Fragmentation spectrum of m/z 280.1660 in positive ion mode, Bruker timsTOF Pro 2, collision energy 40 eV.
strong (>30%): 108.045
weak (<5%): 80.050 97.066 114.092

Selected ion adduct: [M+H]+
Which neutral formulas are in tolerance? C14H21N3O3 (+1.5 ppm), C12H23F2N3S (+2.3 ppm), C11H22FN3O4 (-2.5 ppm), C12H26NO4P (-4.4 ppm), C13H26ClNO3 (-5.0 ppm); 10 CHNOPSFCl formulas within 10 ppm
Formula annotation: C14H21N3O3
Functional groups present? amide
Compound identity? 3-[(2-methyl-1H-pyrrol-3-yl)formamido]-3-(oxan-4-yl)propanamide
Structure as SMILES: Cc1[nH]ccc1C(=O)NC(CC(N)=O)C1CCOCC1
